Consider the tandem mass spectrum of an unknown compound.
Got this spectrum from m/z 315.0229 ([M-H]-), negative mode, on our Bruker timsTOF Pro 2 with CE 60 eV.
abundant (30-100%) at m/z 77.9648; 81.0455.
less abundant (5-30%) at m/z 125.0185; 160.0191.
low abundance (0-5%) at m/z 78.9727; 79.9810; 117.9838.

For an [M-H]- ion, the uncharged species has mass 315.0229 + 1.0073 = 316.0302 Da.
There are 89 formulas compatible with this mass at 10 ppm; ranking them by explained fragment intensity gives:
C8H6F2N8O2S -0.2 ppm, 100%
C10H12N4O4S2 +0.6 ppm, 100%
C10H9F5N2O2S -1.0 ppm, 100%
C18H8N2O2S -1.5 ppm, 100%
C9H14ClFN2O5S +1.8 ppm, 100%
Tied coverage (C10H12N4O4S2 / C18H8N2O2S). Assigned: C10H12N4O4S2 | +0.6 ppm | RDBE 7
Fragment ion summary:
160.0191 C4H6N3O2S-, loss of C6H5NO2S
125.0185 C5H5N2S-, loss of C5H6N2O4S
81.0455 C4H5N2-, loss of C6H6N2O4S2
78.9727 HNO2S-, loss of C10H10N3O2S
77.9648 NO2S-, loss of C10H11N3O2S
Explained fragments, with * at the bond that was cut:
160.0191 *NS(=O)(=O)c1cnn(C)c1
125.0185 *NCc1nc(*)c(C)s1
81.0455 *c1cnn(C)c1
78.9727 *NS(*)(=O)=O
Structure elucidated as O=S(=O)(NCc1nc(C(=O)O)c(C)s1)c1cnn(C)c1; its formula is C10H12N4O4S2.
